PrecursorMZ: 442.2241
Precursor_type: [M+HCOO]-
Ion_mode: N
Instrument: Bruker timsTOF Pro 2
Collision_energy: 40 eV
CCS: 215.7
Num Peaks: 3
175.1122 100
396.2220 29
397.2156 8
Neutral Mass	397.2253
Candidate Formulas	C24H31NO4 (+1.5 ppm), C14H29F2N7O4 (+2.5 ppm), C14H29F6N5O (-4.4 ppm), C16H32FN3O7 (+8.7 ppm); 49 CHNOPSFCl formulas within 10 ppm
Formula	C24H31NO4
Fragments	175.1122 C12H15O-
Smiles	COc1cc(C)c(C(C)NC(=O)C2(c3ccc(C)cc3)CCOCC2)cc1OC
